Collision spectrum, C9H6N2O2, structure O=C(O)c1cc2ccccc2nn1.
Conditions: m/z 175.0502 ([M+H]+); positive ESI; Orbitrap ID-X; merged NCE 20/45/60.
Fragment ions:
0-5%: 96.0444, 147.0553. 5-30%: 101.0386, 91.0541, 129.0336, 51.0229. 30-100%: 175.0503, 75.0229, 129.0446, 119.0491.
